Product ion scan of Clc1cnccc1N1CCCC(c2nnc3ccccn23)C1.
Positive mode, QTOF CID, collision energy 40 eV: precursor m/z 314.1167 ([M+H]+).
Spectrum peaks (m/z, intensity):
93.045|135 C5H5N2+
132.056|85 C7H6N3+
134.072|133 C7H8N3+
141.022|194 C6H6ClN2+
146.072|154 C8H8N3+
155.038|414 C7H8ClN2+
167.038|254 C8H8ClN2+
172.087|219 C10H10N3+
174.103|245 C10H12N3+
181.053|597 C9H10ClN2+
184.088|88 C11H10N3+
186.103|446 C11H12N3+
195.069|401 C10H12ClN2+
250.109|184 C14H12N5+
278.141|999 C16H16N5+
314.118|253 C16H17ClN5+
